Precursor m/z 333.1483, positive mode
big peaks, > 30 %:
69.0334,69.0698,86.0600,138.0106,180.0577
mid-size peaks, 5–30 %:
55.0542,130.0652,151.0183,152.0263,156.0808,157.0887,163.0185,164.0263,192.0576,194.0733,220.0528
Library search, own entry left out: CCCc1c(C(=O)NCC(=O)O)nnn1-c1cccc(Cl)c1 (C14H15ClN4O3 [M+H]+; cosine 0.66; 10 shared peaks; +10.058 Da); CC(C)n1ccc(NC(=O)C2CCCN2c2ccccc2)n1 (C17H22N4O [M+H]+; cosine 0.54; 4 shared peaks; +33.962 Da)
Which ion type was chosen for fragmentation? [M+H]+
Predicted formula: C17H21ClN4O
Molecular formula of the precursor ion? C17H22ClN4O+
Assign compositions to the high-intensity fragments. 86.0600 C4H8NO+, 69.0698 C5H9+, 69.0334 C4H5O+, 55.0542 C4H7+
Report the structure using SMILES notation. CCCc1c(C(=O)NC2CCCC2)nnn1-c1ccc(Cl)cc1
Instrument: Orbitrap ID-X
CE: 60% (normalized)
